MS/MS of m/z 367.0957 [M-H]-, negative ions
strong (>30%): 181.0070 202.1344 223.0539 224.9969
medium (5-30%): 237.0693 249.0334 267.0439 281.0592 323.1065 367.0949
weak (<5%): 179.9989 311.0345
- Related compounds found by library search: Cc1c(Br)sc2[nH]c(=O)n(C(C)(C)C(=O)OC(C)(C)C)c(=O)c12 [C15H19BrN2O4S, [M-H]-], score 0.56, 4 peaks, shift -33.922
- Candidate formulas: C18H25O2PS2 (-1.0 ppm), C16H20N2O6S (-3.3 ppm), C10H18F2N8OS2 (+4.5 ppm), C11H23F2O9P (-4.9 ppm); 72 CHNOPSFCl formulas within 5 ppm
- Proposed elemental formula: C16H20N2O6S
- Which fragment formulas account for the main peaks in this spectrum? 281.0592 C12H13N2O4S-, 267.0439 C11H11N2O4S-, 224.9969 C8H5N2O4S-, 223.0539 C10H11N2O2S-, 181.0070 C7H5N2O2S-
- Identify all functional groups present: carboxylic acid; ester; thiophene; pyrimidine
- Output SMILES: Cc1c(C(=O)O)sc2[nH]c(=O)n(C(C)(C)C(=O)OC(C)(C)C)c(=O)c12
- MS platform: Orbitrap ID-X
- Energy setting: NCE 45
